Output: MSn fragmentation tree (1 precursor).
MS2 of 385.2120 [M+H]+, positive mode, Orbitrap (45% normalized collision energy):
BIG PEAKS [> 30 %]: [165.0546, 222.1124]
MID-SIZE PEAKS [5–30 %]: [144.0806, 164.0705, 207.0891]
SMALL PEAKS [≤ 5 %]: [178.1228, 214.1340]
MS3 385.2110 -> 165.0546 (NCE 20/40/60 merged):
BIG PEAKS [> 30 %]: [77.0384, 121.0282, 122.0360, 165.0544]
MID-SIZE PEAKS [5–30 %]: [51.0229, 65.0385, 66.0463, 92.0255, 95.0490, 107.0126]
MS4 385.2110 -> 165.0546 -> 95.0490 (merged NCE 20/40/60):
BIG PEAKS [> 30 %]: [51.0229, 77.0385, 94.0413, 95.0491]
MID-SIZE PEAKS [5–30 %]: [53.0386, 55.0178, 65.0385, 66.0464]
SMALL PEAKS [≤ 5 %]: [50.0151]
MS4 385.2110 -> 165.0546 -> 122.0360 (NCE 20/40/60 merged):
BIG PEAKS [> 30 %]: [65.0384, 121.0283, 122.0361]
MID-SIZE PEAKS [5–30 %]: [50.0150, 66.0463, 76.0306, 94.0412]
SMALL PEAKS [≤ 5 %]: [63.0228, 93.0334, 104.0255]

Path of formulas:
C22H29N2O4+ -(C13H20N2O)-> C9H9O3+ -(C3H2O2)-> C6H7O+
C22H29N2O4+ -(C13H20N2O)-> C9H9O3+ -(C2H3O)-> C7H6O2+
formula	C22H28N2O4
smiles	COc1cccc(C(=O)NCCCN2CCOC(c3ccccc3)C2)c1OC
